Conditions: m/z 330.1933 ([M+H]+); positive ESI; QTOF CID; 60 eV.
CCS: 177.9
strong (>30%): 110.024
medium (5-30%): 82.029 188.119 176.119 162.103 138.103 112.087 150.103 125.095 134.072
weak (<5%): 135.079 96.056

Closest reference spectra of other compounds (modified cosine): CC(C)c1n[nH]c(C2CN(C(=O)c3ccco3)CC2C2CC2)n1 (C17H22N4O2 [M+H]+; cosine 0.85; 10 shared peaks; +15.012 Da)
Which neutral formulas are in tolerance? C12H26F3N5S (-0.2 ppm), C15H28N3O3P (-2.4 ppm), C17H23N5O2 (+2.6 ppm), C14H27ClF3N3 (+4.4 ppm); 26 CHNOPSFCl formulas within 10 ppm
Proposed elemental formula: C17H23N5O2
Molecular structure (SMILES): Cc1nc(C(=O)N2CC(c3nc(C(C)C)n[nH]3)C(C3CC3)C2)co1
